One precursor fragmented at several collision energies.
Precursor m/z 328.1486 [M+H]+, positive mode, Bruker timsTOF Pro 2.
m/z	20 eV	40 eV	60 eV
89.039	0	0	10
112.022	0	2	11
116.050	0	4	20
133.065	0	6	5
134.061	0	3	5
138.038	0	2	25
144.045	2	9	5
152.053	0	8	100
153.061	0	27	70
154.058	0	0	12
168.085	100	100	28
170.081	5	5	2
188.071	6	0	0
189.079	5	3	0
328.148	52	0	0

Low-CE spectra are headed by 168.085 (C9H14NS+); high-CE spectra are headed by 152.053 (C8H10NS+).
- Which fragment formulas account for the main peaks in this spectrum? 168.085 C9H14NS+; 153.061 C8H11NS+; 152.053 C8H10NS+; 138.038 C7H8NS+; 116.050 C8H6N+; 112.022 C5H6NS+; 89.039 C7H5+
- Formula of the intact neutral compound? C18H21N3OS
- What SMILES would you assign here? CC(NC(=O)c1cccc(CC#N)c1)c1nc(C(C)(C)C)cs1
